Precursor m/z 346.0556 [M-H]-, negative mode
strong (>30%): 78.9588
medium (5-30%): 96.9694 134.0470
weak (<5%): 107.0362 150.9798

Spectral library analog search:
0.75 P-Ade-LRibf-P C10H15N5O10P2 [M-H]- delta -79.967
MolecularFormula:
C10H14N5O7P
Exercise: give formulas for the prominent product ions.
134.0470 C5H4N5-, 96.9694 H2O4P-, 78.9588 O3P-
Calc. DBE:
7
Ontology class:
Purine nucleotides / Purine ribonucleotides
NP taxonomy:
Carbohydrates > Nucleosides > Purine nucleos(t)ides
Identify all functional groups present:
alcohol; phosphate; imidazole; pyrimidine
Annotation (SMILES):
OP(=O)(O)OCC1OC(n2cnc3c(N)ncnc32)C(O)C1O
Can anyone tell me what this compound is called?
5'-adenylic acid
Name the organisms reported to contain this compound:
Homo sapiens, Caenorhabditis elegans, Phaseolus vulgaris and 1 more
MS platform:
Orbitrap ID-X
Which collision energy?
60% (normalized)
